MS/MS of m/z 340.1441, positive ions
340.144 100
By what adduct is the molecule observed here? [M+H]+. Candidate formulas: C8H20F3N5O6 (+0.8 ppm), C22H17N3O (-1.0 ppm), C14H19ClFN7 (-1.8 ppm), C13H23ClFN3O4 (+2.1 ppm); 25 CHNOPSFCl formulas within 5 ppm. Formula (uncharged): C22H17N3O. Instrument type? Orbitrap ID-X. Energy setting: NCE 20%.
